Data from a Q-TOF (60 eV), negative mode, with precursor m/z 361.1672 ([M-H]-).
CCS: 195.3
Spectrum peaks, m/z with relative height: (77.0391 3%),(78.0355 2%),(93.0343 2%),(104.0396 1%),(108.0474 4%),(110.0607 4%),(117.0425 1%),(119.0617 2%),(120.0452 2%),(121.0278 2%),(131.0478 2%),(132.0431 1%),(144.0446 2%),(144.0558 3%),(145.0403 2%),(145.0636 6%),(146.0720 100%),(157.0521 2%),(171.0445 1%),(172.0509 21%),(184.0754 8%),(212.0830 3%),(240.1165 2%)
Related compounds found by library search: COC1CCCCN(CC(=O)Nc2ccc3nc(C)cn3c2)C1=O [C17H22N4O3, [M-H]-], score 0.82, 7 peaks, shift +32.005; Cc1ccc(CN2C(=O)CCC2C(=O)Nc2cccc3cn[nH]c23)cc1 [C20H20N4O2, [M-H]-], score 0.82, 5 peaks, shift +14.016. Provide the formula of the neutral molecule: C21H22N4O2. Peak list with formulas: 184.0754 C12H10NO-, 172.0509 C9H6N3O-, 146.0720 C8H8N3-, 110.0607 C6H8NO-, 108.0474 C6H6NO-. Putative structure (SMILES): Cc1cn2cc(NC(=O)C3CCCCN3C(=O)c3ccccc3)ccc2n1.
